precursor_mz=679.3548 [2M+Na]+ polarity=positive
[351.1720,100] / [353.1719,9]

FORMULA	C16H28N2O3S
INSTRUMENT	Bruker timsTOF Pro 2
COLLISION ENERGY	40 eV
CCS	264.0
